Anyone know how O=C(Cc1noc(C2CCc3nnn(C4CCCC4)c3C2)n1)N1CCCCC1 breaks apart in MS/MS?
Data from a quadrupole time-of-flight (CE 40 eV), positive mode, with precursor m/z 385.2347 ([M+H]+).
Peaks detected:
289.1670 13
194.0929 18
176.0824 14
168.1138 38
162.1283 25
151.0872 8
140.1182 8
123.0921 32
122.0717 17
122.0605 11
112.0762 25
98.0970 9
94.0657 100
86.0971 63
84.0815 18
77.0392 10
